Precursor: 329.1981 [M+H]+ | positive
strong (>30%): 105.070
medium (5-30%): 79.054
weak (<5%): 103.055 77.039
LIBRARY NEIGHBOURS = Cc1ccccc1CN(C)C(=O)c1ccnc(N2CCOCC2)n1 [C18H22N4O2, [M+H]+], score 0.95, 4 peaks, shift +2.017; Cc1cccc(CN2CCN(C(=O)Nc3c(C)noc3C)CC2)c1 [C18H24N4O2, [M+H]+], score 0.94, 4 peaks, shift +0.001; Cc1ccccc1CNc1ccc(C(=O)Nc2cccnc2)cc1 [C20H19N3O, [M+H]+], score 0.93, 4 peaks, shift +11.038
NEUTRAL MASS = 328.1899
FORMULA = C18H24N4O2
FRAGMENTS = 105.070 C8H9+, 79.054 C6H7+, 77.039 C6H5+
RDBE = 9
SMILES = CCCN(Cc1ccc(C)cc1)C(=O)NCc1nc(C2CC2)no1
NAME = 3-[(3-cyclopropyl-1,2,4-oxadiazol-5-yl)methyl]-1-[(4-methylphenyl)methyl]-1-propylurea
INSTRUMENT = Bruker timsTOF Pro 2
COLLISION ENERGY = 40 eV
CCS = 182.8
